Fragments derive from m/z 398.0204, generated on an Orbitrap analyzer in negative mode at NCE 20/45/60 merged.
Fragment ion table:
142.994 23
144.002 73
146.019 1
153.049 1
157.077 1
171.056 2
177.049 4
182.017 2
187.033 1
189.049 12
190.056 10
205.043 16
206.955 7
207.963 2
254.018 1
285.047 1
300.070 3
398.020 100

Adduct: [M-H]-
Neutral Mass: 399.0278
Precursor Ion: C16H14ClFN3O2S2-
Fragments: 144.002 C6H4ClFN-
Formula: C16H15ClFN3O2S2
Rdbe: 10
Groups: aniline nitrogen, sulfonamide, benzene ring, thiophene, pyrazole, aryl fluoride, aryl chloride
Smiles: Cc1cc(-c2c(C)sc(C)c2S(=O)(=O)Nc2ccc(F)c(Cl)c2)n[nH]1
